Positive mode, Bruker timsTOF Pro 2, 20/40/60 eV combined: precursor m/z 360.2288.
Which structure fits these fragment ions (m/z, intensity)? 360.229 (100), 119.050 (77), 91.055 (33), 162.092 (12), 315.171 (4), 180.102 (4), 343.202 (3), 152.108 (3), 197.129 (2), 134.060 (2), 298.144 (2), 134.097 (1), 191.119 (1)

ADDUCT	[M+H]+
NEUTRAL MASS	359.2209
FORMULA	C20H29N3O3
SMILES	CN(C)C(=O)c1cccc(CN2CCC(C3OCCC3C(N)=O)CC2)c1
